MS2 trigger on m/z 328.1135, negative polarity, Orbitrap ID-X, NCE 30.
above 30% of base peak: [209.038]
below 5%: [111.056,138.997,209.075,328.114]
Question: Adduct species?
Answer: [M-H]-
Question: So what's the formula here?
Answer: C14H20FN3O3S
Question: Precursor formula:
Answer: C14H19FN3O3S-
Question: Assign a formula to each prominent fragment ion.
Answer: 209.038 C9H9N2O2S-
Question: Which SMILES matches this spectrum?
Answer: CC(C)C(=O)Nc1nc(CC(=O)N2CC(F)CC2CO)cs1
